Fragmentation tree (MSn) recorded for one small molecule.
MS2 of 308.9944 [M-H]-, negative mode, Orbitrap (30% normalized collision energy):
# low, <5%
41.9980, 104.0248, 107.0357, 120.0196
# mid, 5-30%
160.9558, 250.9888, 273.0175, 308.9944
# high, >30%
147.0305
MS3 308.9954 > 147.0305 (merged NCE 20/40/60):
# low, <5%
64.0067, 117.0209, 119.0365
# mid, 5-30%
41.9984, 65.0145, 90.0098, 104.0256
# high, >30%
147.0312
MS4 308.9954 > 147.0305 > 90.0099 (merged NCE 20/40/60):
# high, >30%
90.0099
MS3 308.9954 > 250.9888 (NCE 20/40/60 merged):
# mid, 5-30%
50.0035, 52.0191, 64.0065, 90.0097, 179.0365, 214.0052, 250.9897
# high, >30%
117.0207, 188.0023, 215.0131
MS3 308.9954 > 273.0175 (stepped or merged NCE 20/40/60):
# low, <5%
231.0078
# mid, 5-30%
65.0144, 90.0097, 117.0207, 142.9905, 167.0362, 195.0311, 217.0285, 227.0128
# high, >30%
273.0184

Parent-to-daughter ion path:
C12H7Cl2N4O2- -(C6H4Cl2O)-> C6H3N4O- -(C2H3NO)-> C4N3-
C12H7Cl2N4O2- -(C2H2O2)-> C10H5Cl2N4-
C12H7Cl2N4O2- -(ClH)-> C12H6ClN4O2-
FORMULA: C12H8Cl2N4O2
SMILES: N#Cc1cn[nH]c1NC(=O)COc1ccc(Cl)cc1Cl
